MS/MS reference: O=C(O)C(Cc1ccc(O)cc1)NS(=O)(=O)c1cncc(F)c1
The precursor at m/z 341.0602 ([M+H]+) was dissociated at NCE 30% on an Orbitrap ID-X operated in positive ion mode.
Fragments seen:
134.0596 (100, C8H8NO+), 135.0675 (98, C8H9NO+), 295.0549 (25, C13H12FN2O3S+), 123.0436 (13), 162.0015 (10, C5H5FNO2S+), 119.0488 (9, C8H7O+), 136.0752 (8, C8H10NO+), 147.0436 (7, C9H7O2+), 165.0542 (6, C9H9O3+), 177.0129 (5, C5H6FN2O2S+), 107.0489 (4, C7H7O+)
